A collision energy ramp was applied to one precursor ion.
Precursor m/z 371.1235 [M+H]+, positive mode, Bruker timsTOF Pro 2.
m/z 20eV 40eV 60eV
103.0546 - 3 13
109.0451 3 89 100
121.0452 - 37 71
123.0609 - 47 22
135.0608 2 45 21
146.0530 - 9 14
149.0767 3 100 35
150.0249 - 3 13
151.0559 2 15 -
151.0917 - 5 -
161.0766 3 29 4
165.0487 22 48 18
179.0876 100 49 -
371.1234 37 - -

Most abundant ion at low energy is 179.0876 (C11H12FO+); at high energy it is 109.0451 (C7H6F+).
{"fragments": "179.0876 C11H12FO+, 161.0766 C11H10F+, 151.0559 C9H8FO+, 150.0249 C7H6N2S+, 149.0767 C10H10F+, 146.0530 C10H7F+, 135.0608 C9H8F+, 123.0609 C8H8F+", "formula": "C20H19FN2O2S", "smiles": "CN(C(=O)C1(c2ccc(F)cc2)CCOCC1)c1nc2ccccc2s1"}
